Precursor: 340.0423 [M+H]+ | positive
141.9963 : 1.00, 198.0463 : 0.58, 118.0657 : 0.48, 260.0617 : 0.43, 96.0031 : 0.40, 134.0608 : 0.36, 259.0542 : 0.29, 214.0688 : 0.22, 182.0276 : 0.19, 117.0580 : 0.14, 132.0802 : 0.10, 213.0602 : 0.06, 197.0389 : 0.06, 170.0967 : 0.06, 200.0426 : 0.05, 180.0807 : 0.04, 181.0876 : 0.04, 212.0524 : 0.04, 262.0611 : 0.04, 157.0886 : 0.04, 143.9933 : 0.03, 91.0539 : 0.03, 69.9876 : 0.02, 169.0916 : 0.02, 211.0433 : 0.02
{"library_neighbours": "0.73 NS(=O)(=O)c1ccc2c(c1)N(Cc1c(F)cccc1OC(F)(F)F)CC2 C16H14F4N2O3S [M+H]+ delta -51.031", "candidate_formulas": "C13H13N3O4S2 (+0.8 ppm), C8H16F2NO7PS (-0.9 ppm), C11H18NO5PS2 (-4.1 ppm), C12H8F2N5O3P (+5.1 ppm); 104 CHNOPSFCl formulas within 10 ppm", "formula": "C13H13N3O4S2", "precursor_ion": "C13H14N3O4S2+", "smiles": "NS(=O)(=O)c1ccc2c(c1)CCN2Cc1csc([N+](=O)[O-])c1", "name": "1-[(5-nitrothiophen-3-yl)methyl]-2,3-dihydro-1H-indole-5-sulfonamide", "instrument": "Bruker timsTOF Pro 2", "collision_energy": "40 eV", "ccs": "180.1"}
